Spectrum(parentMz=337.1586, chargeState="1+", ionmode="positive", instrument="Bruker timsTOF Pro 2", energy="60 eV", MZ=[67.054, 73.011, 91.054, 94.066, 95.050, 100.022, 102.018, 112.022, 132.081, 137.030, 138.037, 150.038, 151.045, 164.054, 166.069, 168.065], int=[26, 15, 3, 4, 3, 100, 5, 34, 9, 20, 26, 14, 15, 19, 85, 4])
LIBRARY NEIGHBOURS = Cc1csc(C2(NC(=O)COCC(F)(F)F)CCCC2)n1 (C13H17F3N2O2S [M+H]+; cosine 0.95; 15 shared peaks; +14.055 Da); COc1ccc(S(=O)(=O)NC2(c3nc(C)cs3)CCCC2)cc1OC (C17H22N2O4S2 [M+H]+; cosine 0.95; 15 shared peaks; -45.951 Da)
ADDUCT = [M+H]+
CANDIDATE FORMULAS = C25H20O (-0.3 ppm), C17H24N2O3S (+1.7 ppm), C16H26ClFO4 (+2.9 ppm), C18H17FN6 (+4.3 ppm), C8H23F2N6O4P (+8.0 ppm); 50 CHNOPSFCl formulas within 10 ppm
FORMULA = C17H24N2O3S
FRAGMENTS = 166.069 C9H12NS+; 164.054 C9H10NS+; 151.045 C8H9NS+; 138.037 C7H8NS+; 137.030 C7H7NS+; 112.022 C5H6NS+; 100.022 C4H6NS+; 67.054 C5H7+
GROUPS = ester; amide; methoxy; thiazole
SMILES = COC(=O)C1CCCC1C(=O)NC1(c2nc(C)cs2)CCCC1
